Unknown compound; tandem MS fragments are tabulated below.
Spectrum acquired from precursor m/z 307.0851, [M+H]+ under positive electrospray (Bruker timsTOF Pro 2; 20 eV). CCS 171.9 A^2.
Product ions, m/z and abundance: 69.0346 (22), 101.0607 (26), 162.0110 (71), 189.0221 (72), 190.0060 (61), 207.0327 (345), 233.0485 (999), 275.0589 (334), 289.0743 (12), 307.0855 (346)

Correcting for [M+H]+, the parent compound comes out at 307.0851 - 1.0073 = 306.0778 Da.
Taking C15H15ClN2O3 from the 67 candidates at 10 ppm (+2.3 ppm error, RDBE 9).
Formulas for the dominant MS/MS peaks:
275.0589 C14H12ClN2O2+, loss of methanol (CH4O)
233.0485 C12H10ClN2O+, loss of C3H6O2 (methyl acetate or propionic acid)
207.0327 C10H8ClN2O+, loss of C5H8O2
190.0060 C10H5ClNO+, loss of C5H11NO2
189.0221 C10H6ClN2+, loss of C5H10O3
162.0110 C9H5ClN+, loss of C6H11NO3
Suggested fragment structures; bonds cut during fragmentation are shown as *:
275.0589 *C(=O)CC(C)NC(=O)c1ccc2ccc(Cl)cc2n1
233.0485 *C(C)NC(=O)c1ccc2ccc(Cl)cc2n1
207.0327 *NC(=O)c1ccc2ccc(Cl)cc2n1
190.0060 *C(=O)c1ccc2ccc(Cl)cc2n1
Answer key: methyl (3S)-3-[(7-chloroquinolin-2-yl)formamido]butanoate (C15H15ClN2O3); SMILES COC(=O)CC(C)NC(=O)c1ccc2ccc(Cl)cc2n1
